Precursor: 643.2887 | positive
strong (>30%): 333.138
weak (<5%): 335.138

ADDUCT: [2M+Na]+
NEUTRAL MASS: 310.1493
FORMULA: C16H20F2N2O2
FRAGMENTS: 333.138 C16H20F2N2NaO2+
INSTRUMENT: Bruker timsTOF Pro 2
COLLISION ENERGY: 60 eV
CCS: 241.6
